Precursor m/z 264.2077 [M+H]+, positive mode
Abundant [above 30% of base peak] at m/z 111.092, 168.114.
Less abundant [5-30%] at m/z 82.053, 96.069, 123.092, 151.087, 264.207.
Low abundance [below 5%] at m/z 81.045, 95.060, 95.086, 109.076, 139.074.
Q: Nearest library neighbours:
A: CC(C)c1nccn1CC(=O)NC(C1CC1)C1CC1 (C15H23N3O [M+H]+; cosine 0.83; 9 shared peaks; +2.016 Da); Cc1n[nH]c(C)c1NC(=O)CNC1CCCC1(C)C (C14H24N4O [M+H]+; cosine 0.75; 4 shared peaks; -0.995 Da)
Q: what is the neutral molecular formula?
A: C15H25N3O
Q: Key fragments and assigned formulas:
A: 168.114 C8H14N3O+; 151.087 C8H11N2O+; 111.092 C6H11N2+
Q: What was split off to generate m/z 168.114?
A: C7H12
Q: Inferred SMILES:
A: n1ccn(CC(=O)NC2CCCCCC2)c1CCC
Q: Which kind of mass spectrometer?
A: Bruker timsTOF Pro 2
Q: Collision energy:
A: 40 eV
Q: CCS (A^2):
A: 171.0
